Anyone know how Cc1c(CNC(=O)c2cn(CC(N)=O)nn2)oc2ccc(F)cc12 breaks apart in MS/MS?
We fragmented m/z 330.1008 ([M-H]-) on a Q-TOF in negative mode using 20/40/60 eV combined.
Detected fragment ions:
| m/z | rel. int. | ion |
|---|---|---|
| 97.0404 | 12 |  |
| 108.0472 | 5 |  |
| 111.0242 | 12 | C9H3- |
| 115.0186 | 6 | C8H3O- |
| 121.0411 | 6 |  |
| 135.0557 | 18 |  |
| 147.0563 | 5 |  |
| 151.0573 | 40 | C9H8FO- |
| 175.0426 | 7 |  |
| 202.0696 | 6 |  |
| 207.0334 | 6 |  |
| 216.0834 | 58 |  |
| 243.0573 | 18 |  |
| 257.0719 | 30 |  |
| 259.0897 | 100 |  |
| 302.0973 | 20 |  |
CCS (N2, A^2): 188.9
